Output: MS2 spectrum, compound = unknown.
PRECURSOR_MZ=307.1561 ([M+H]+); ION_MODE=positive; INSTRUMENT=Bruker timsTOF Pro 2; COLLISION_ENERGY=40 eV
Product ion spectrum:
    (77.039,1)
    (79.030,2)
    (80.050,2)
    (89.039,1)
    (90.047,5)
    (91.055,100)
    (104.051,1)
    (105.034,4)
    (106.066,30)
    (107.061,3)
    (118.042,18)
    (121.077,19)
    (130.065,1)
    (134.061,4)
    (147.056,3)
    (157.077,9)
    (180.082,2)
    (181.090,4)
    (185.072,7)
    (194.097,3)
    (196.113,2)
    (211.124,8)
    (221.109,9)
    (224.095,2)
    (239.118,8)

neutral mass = 306.1481
precursor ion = C18H19N4O+
fragments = 239.118 C15H15N2O+, 221.109 C15H13N2+, 211.124 C14H15N2+, 185.072 C11H9N2O+, 157.077 C10H9N2+, 121.077 C7H9N2+, 106.066 C7H8N+, 91.055 C7H7+
diagnostic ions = 105.034 = benzoyl, 91.055 = benzyl/tropylium
formula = C18H18N4O
rdbe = 12
groups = amide; benzene ring; pyridine; pyrazole
smiles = CC(NC(=O)c1ccc(Cn2cccn2)cc1)c1ccncc1
name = 4-[(1H-pyrazol-1-yl)methyl]-N-[1-(pyridin-4-yl)ethyl]benzamide
